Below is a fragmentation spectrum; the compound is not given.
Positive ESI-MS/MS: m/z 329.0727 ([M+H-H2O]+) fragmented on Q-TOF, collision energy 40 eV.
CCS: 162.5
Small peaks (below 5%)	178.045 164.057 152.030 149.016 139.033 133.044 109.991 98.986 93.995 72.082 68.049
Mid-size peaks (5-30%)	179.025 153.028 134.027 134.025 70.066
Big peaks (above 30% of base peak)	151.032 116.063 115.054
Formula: C14H19ClN2O4S
Name: 2-[(4-chlorophenyl)methyl]-3-[(pyrrolidine-1-sulfonyl)amino]propanoic acid
Smiles: O=C(O)C(CNS(=O)(=O)N1CCCC1)Cc1ccc(Cl)cc1
